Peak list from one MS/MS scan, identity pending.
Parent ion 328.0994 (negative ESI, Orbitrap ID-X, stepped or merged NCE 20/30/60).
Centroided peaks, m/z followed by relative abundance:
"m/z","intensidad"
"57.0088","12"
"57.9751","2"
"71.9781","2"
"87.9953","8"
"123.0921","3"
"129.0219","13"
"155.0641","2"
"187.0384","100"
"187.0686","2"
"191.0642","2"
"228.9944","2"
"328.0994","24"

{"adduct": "[M-H]-", "neutral_mass": "329.1077", "formula": "C13H20ClN5OS", "smiles": "Cc1nn(C)c(C(=O)NNC(=S)NC2CCCCC2)c1Cl"}
